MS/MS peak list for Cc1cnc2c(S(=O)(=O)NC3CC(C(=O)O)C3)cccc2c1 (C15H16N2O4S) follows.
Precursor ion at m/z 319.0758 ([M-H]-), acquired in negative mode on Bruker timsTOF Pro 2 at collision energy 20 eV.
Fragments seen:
(159.064, 159),(206.029, 378) C10H8NO2S-,(206.038, 283),(221.031, 278),(221.039, 843) C10H9N2O2S-,(233.038, 58) C11H9N2O2S-,(319.075, 1000) C15H15N2O4S-.
CCS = 177.5
